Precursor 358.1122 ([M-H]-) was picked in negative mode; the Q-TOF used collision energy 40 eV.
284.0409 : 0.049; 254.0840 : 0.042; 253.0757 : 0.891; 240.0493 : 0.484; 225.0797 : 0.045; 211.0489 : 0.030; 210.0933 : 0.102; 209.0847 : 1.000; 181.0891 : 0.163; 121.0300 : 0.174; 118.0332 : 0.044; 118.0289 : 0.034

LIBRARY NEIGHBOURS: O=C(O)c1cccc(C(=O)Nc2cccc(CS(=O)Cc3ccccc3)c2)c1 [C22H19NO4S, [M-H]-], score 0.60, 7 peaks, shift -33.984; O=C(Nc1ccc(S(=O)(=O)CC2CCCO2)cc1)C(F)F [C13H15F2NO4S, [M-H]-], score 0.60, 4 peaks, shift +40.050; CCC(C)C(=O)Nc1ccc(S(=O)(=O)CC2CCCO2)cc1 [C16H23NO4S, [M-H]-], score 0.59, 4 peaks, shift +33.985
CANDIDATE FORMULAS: C19H21NO4S (+1.0 ppm), C18H19FN3O2P (-1.2 ppm), C11H20ClF2N5O4 (+6.4 ppm), C11H19F6NO5 (+7.6 ppm), C19H22ClN3S (-7.9 ppm); 84 CHNOPSFCl formulas within 10 ppm
FORMULA: C19H21NO4S
PRECURSOR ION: C19H20NO4S-
SMILES: CC(C)(C)S(=O)Cc1cccc(NC(=O)c2ccc(C(=O)O)cc2)c1
NAME: 4-({3-[(2-methylpropane-2-sulfinyl)methyl]phenyl}carbamoyl)benzoic acid
